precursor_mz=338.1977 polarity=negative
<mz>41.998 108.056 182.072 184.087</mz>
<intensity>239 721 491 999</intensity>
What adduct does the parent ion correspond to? [M-H]-
Calculate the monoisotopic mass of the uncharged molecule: 339.2059
Formula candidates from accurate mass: C15H30FNO6 (-2.2 ppm), C19H25N5O (-2.8 ppm), C12H30N5O4P (+4.2 ppm); 11 CHNOPSFCl formulas within 5 ppm
Which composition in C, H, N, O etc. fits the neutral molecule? C19H25N5O
Major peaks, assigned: 184.087 C11H10N3-; 182.072 C11H8N3-; 108.056 C5H6N3-; 41.998 CNO-
Which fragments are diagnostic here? 41.998 = cyanate
Which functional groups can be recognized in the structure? amide; secondary amine; aniline nitrogen; benzene ring; piperidine
Propose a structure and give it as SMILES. Cc1ccc(Nc2cccc(C(=O)NCC3(C)CCNCC3)c2)nn1
MS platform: Orbitrap ID-X
CE: 60% (normalized)
